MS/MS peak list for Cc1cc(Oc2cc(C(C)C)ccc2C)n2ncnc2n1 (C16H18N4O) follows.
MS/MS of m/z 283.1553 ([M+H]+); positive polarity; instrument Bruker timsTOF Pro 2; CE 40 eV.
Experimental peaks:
Dominant (above 30% of base peak): [91.055 [C7H7+], 105.070 [C8H9+], 241.145 [C14H17N4+]]
Intermediate (5-30%): [79.055 [C6H7+], 109.050 [C4H5N4+], 115.054 [C9H7+], 117.070 [C9H9+], 133.102 [C10H13+], 151.062 [C6H7N4O+], 199.098 [C11H11N4+], 283.156 [C16H19N4O+]]
Collision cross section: 171.8
